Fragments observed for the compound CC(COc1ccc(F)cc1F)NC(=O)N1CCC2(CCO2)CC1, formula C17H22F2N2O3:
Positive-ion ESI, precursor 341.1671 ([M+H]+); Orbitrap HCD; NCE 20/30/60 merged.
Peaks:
peak 82.065 / 24
peak 91.054 / 55
peak 93.070 / 81
peak 95.049 / 48
peak 124.075 / 30
peak 136.076 / 41
peak 154.086 / 100
peak 341.168 / 30
